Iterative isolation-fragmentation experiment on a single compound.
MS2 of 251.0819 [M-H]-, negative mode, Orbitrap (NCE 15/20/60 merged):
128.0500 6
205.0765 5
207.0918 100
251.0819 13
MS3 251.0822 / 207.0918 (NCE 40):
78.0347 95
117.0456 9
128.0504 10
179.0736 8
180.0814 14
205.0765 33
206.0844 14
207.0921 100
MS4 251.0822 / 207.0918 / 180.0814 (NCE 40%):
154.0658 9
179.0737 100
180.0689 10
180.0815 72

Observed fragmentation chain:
C15H11N2O2-, minus CO2 gives C14H11N2-, minus CHN gives C13H10N-
Formula	C15H12N2O2
Smiles	O=C(O)c1cc2ccccc2n1Cc1ccncc1
